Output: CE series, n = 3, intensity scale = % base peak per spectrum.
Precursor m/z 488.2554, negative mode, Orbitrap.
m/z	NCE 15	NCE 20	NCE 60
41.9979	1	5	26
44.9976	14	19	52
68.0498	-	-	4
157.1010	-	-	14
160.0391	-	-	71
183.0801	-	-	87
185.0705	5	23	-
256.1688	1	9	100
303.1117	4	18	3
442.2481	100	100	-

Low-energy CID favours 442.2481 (C28H32N3O2-), whereas high-energy CID favours 256.1688 (C17H22NO-).
- What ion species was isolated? [M+HCOO]-
- Annotate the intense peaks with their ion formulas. 442.2481 C28H32N3O2-, 256.1688 C17H22NO-, 160.0391 C9H6NO2-, 157.1010 C12H13-, 41.9979 CNO-
- Proposed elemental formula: C28H33N3O2
- Tentative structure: CCCCN1C(=O)c2ccccc2C(C(=O)NCCc2c[nH]c3ccccc23)C12CCCC2
- Name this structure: EiM08-30567
